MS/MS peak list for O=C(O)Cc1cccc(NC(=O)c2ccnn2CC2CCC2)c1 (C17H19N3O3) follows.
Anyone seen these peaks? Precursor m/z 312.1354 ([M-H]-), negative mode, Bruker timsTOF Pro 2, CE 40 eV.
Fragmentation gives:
[268.145]=26 <C16H18N3O->
[135.092]=5 <C8H11N2->
[132.045]=19 <C8H6NO->
[108.082]=100 <C7H10N->
[67.031]=16 <C3H3N2->
Collision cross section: 178.0
